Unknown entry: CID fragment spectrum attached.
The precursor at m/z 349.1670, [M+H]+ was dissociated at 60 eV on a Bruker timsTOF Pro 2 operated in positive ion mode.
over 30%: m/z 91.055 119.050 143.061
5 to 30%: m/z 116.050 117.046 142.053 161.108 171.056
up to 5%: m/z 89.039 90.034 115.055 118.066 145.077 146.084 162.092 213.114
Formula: C20H20N4O2
Smiles: Cc1cccc(C(=O)NCCNC(=O)c2cccc(-n3cccn3)c2)c1
